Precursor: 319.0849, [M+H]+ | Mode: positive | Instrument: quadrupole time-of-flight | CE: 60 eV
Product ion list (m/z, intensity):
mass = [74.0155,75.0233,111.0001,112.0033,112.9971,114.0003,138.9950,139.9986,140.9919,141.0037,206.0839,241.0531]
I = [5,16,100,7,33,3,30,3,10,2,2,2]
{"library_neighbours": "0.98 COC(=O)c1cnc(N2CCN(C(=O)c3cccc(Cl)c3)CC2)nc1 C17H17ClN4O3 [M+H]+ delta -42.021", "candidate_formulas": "C9H15ClN8OS (-0.6 ppm), C16H15ClN2O3 (+1.6 ppm), C13H16ClFN2O4 (-2.0 ppm), C17H18O2S2 (+8.8 ppm); 75 CHNOPSFCl formulas within 10 ppm", "formula": "C16H15ClN2O3", "name": "methyl 2-{[2-(4-chlorobenzamido)phenyl]amino}acetate", "smiles": "COC(=O)CNc1ccccc1NC(=O)c1ccc(Cl)cc1"}
